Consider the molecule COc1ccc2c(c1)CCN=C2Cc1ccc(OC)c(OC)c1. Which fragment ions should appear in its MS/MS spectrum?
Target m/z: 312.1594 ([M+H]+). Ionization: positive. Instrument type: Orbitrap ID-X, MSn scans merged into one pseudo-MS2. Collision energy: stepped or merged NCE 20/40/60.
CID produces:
S (30-100%): m/z 312.1593 [C19H22NO3+] 296.1281 [C18H18NO3+]
M (5-30%): m/z 268.1331 [C17H18NO2+] 267.1253 [C17H17NO2+] 266.1175 [C17H16NO2+] 252.1018 [C16H14NO2+] 238.1226 [C16H16NO+] 224.1070 [C15H14NO+]
